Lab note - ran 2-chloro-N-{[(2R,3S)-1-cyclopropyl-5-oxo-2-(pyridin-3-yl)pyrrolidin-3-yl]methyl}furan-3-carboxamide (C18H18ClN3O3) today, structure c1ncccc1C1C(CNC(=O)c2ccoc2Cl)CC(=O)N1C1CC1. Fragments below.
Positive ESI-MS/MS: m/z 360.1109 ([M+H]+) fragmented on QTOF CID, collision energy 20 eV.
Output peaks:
128.975 26 C5H2ClO2+
146.061 8 C9H8NO+
158.061 3 C10H8NO+
203.119 55 C12H15N2O+
215.119 2 C13H15N2O+
303.054 5 C15H12ClN2O3+
342.101 2 C18H17ClN3O2+
360.112 100 C18H19ClN3O3+
CCS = 186.2
